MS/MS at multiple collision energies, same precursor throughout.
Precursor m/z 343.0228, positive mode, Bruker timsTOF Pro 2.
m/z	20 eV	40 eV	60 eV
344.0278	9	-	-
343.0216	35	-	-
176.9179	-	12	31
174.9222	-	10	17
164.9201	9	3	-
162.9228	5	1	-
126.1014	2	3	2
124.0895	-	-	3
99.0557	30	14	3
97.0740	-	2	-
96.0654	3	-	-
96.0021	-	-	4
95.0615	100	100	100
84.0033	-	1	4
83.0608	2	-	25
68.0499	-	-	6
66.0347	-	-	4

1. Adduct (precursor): [M+H]+
2. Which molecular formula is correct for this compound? C12H15BrN4OS
3. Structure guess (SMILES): CN(Cc1cnn(C)c1)C(=O)NCc1cc(Br)cs1
